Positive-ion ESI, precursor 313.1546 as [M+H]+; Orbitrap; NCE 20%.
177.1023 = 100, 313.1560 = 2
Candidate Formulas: C18H20N2O3 (-0.2 ppm), C10H24N4O5S (+1.9 ppm), C12H21N6O2P (+3.1 ppm), C12H26Cl2N4O (-3.3 ppm); 18 CHNOPSFCl formulas within 5 ppm
Formula: C18H20N2O3
Rdbe: 10
Smiles: COc1ccc2c(c1)OCCN(C(=O)c1ncc(C)cc1C)C2
